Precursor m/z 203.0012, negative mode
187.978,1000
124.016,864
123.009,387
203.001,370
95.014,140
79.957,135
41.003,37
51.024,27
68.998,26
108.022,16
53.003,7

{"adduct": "[M-H]-", "candidate_formulas": "C5H10F2O2S2 (-2.7 ppm), C10H5ClN2O (-2.8 ppm), C8H9FOS2 (+2.9 ppm), C7H8O5S (-3.8 ppm), C5H2F2N4O3 (-5.0 ppm); 6 CHNOPSFCl formulas within 5 ppm", "formula": "C7H8O5S", "fragments": "187.978 C6H4O5S-, 79.957 O3S-", "class": "Benzenoids > Phenols > Methoxyphenols", "name": "4-hydroxy-3-methoxybenzenesulfonic acid", "smiles": "COc1cc(S(=O)(=O)O)ccc1O", "instrument": "Orbitrap ID-X, MSn scans merged into one pseudo-MS2", "collision_energy": "stepped or merged NCE 20/30/40/60"}
